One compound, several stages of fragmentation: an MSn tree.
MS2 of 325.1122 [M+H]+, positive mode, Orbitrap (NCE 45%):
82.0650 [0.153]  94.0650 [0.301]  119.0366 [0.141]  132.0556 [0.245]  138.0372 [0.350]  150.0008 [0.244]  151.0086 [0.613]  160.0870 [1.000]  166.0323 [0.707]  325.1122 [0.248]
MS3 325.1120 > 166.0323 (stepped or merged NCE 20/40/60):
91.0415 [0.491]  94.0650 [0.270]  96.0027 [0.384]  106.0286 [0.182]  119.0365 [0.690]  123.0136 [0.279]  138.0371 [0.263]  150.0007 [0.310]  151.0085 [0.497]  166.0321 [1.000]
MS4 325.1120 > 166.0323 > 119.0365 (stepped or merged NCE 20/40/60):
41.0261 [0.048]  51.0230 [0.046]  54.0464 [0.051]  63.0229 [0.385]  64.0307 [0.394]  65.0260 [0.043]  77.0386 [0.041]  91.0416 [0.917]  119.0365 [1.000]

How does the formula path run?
C17H17N4OS+ -(C9H9N3)-> C8H8NOS+ -(CH3S)-> C7H5NO+
Question: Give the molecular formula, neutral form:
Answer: C17H16N4OS
Question: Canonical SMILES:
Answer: n1c(C(=O)Nc2ccccc2SC)ccc2nc(C3CC3)cn12
